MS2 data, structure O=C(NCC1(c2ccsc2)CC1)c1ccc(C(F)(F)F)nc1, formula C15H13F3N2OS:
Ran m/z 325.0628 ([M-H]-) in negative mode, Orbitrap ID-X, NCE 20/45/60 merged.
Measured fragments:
# +++ (> 30 %)
325.0621 [C15H12F3N2OS-] 146.0215 [C6H3F3N-]
# ++ (5–30 %)
178.0324 [C9H8NOS-] 76.0187 [C5H2N-] 68.9952 [CF3-]
# + (≤ 5 %)
190.0113 163.0089 [C8H5NOS-]
